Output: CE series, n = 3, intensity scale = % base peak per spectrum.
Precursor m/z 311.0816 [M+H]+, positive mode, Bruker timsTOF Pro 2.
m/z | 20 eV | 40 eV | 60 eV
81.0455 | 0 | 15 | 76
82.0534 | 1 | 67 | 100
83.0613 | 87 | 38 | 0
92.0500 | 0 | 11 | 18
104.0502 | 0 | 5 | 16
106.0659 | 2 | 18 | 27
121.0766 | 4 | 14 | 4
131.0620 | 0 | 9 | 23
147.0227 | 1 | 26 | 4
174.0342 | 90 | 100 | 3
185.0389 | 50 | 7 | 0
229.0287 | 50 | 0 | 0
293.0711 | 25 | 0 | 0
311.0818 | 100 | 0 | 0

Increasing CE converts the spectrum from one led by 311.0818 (C12H15N4O4S+) to one led by 82.0534 (C4H6N2+).
- Anyone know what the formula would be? C12H14N4O4S
- Structure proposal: Cn1cnc(S(=O)(=O)NCCc2cccc(C(=O)O)n2)c1
